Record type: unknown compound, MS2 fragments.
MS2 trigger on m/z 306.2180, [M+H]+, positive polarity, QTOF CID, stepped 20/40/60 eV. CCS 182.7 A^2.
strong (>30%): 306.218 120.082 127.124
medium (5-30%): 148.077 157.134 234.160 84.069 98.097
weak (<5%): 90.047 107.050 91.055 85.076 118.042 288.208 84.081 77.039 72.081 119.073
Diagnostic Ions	91.055 = benzyl/tropylium
Formula	C17H27N3O2
Rdbe	6
Smiles	CCC(CO)N1CCN(Cc2ccc(C(=O)NC)cc2)CC1
